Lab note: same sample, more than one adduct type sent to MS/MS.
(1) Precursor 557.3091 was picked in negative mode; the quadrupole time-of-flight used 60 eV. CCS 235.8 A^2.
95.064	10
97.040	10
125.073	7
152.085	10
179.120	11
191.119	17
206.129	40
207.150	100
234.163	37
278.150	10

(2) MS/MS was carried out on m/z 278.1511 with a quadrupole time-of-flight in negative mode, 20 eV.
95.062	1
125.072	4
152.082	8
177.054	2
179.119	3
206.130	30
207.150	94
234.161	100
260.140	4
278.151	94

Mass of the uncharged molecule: 279.1582 from 557.3091 as [2M-H]-; 279.1584 from 278.1511 as [M-H]-.
From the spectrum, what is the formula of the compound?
C14H21N3O3
Q: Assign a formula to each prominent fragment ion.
from the [2M-H]- precursor, 234.163 C13H20N3O-; 206.129 C11H16N3O-; 191.119 C11H15N2O-; 152.085 C7H10N3O-; 97.040 C4H5N2O-
Inferred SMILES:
CCn1cc(C(=O)N(CC(=O)O)C2CCCCC2)cn1
